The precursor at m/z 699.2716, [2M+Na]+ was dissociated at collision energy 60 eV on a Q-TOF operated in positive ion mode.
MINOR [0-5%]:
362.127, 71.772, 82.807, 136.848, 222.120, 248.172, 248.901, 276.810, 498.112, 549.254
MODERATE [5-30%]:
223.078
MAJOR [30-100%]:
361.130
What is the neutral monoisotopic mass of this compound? 338.1413
Best-fit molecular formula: C15H22N4O3S
